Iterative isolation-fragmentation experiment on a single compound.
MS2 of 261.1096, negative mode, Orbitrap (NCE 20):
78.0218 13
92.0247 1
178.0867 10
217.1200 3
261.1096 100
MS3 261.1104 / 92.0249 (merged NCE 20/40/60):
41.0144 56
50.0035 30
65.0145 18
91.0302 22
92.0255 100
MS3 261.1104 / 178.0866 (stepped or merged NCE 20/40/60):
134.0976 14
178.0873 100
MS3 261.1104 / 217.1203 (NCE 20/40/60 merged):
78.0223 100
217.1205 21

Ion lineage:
C11H13N6O2-, minus CO2 gives C10H13N6-
Q: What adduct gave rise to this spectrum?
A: [M-H]-
Q: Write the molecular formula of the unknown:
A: C11H14N6O2
Q: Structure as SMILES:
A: O=C(O)CC1CCCN(c2ccc3nnnn3n2)C1
